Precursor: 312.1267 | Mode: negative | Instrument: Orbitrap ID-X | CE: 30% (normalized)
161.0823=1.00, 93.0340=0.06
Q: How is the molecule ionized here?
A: [M-H]-
Q: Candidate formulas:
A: C16H16FN5O (+0.3 ppm), C18H20ClN3 (-1.9 ppm), C15H23NO4S (-2.6 ppm), C8H23N7O2S2 (-4.8 ppm); 16 CHNOPSFCl formulas within 5 ppm
Q: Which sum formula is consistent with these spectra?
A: C16H16FN5O
Q: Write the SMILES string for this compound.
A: CCc1nc2c(NC(=O)NCc3ccc(F)cc3)cccn2n1
Q: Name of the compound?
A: 3-{2-ETHYL-[1,2,4]TRIAZOLO[1,5-A]PYRIDIN-8-YL}-1-[(4-FLUOROPHENYL)METHYL]UREA
